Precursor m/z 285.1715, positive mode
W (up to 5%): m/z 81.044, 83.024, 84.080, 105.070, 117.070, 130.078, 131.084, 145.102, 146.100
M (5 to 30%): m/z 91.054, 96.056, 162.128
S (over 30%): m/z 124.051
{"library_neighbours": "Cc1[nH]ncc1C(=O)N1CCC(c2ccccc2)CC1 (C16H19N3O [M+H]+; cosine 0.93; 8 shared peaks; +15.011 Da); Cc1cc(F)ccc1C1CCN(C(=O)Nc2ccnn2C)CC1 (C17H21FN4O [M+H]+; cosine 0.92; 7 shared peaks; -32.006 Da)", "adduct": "[M+H]+", "neutral_mass": "284.1637", "formula": "C16H20N4O", "fragments": "162.128 C11H16N+; 124.051 C5H6N3O+; 117.070 C9H9+; 96.056 C4H6N3+; 91.054 C7H7+", "diagnostic_ions": "91.054 = benzyl/tropylium, 84.080 = tetrahydropyridinium (piperidine type)", "smiles": "Cn1nccc1NC(=O)N1CCC(c2ccccc2)CC1", "instrument": "Bruker timsTOF Pro 2", "collision_energy": "40 eV", "ccs": "177.4"}
